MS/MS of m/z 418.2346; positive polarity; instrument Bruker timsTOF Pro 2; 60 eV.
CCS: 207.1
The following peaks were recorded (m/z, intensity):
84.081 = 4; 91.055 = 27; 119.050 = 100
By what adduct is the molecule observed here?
[M+H]+
Predicted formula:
C22H31N3O5
Any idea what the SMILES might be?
Cc1ccc(C(=O)NC(C(=O)NC2CCN(C(C(=O)O)C(C)C)C2=O)C(C)C)cc1
